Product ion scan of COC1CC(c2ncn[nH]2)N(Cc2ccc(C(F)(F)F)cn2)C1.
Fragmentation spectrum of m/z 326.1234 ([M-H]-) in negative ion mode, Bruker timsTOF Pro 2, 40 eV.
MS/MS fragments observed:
#mass,relative abundance,Annotation
81.0336,100,C5H5O-
82.0408,56,C3H4N3-
118.0409,45,C6H4N3-
120.0568,64,C6H6N3-
133.0526,21,
173.0522,32,
179.0429,22,C9H5F2N2-
193.0585,25,C10H7F2N2-
199.0493,38,C9H6F3N2-
205.0529,30,
207.0676,69,C12H7N4-
211.0492,27,C10H6F3N2-
213.0645,62,C10H8F3N2-
234.0789,66,
252.0690,25,
254.0851,29,C13H9FN5-
CCS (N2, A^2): 174.2
